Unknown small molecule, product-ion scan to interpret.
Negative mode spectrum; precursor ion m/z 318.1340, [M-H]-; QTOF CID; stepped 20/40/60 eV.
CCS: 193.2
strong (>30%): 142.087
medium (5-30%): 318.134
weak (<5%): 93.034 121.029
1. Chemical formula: C17H21NO5
2. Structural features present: carboxylic acid, amide, benzene ring, piperidine
3. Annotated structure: CC1(C(=O)O)CCCN(C(=O)Cc2ccc3c(c2)OCCO3)C1
